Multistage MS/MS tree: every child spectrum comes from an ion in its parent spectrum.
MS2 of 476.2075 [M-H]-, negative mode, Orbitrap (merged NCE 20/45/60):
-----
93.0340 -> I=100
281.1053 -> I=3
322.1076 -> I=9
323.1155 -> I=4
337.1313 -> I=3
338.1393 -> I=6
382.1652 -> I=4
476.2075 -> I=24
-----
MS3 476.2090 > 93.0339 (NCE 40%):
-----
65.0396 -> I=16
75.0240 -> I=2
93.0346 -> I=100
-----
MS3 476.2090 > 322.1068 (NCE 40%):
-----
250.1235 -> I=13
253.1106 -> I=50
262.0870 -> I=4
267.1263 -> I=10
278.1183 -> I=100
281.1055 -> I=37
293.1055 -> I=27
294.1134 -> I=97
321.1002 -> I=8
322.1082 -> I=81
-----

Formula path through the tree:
C28H30NO6- -(C22H25NO5)-> C6H5O-
C28H30NO6- -(C9H14O2)-> C19H16NO4-
1. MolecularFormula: C28H31NO6
2. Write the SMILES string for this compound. COc1ccc(C2C(C(=O)OCCOc3ccccc3)=C(C)NC3=C2C(=O)CC(C)(C)C3)cc1O
